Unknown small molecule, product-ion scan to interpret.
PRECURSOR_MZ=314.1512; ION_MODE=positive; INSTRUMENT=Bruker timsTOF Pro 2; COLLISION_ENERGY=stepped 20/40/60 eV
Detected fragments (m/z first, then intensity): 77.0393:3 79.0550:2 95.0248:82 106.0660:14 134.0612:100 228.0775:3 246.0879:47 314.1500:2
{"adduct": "[M+H]+", "formula": "C17H19N3O3", "smiles": "Cc1cc(NC(=O)c2ccnn2C2CCCC2)ccc1C(=O)O"}
